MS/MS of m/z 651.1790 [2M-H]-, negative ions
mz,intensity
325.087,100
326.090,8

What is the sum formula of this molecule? C14H18N2O5S
Formula, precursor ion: C28H35N4O10S2-
Major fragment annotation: 325.087 C14H17N2O5S-
Which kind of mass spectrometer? Bruker timsTOF Pro 2
Energy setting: 20 eV
Collision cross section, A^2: 239.7
